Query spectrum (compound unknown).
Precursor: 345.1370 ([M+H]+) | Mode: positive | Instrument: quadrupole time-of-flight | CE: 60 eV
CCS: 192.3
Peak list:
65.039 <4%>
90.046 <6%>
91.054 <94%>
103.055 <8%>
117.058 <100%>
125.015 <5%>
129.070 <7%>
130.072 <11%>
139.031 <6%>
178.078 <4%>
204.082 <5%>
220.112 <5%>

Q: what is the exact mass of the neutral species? 344.1292
Formula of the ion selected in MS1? C19H22ClN2O2+
For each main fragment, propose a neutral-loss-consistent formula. 220.112 C16H14N+, 139.031 C8H8Cl+, 129.070 C10H9+, 125.015 C7H6Cl+, 117.058 C8H7N+, 103.055 C8H7+, 91.054 C7H7+, 90.046 C7H6+
Assignment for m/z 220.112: C16H14N+
Anyone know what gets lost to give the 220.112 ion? C3H8ClNO2
Key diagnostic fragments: 125.015 = chlorobenzyl; 91.054 = benzyl/tropylium
Molecular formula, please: C19H21ClN2O2
Sum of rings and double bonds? 10
Structural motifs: amide; alcohol; aniline nitrogen; benzene ring; aryl chloride
Assigned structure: c1ccc(NC2CC(c3ccccc3Cl)C2)cc1C(=O)NCCO
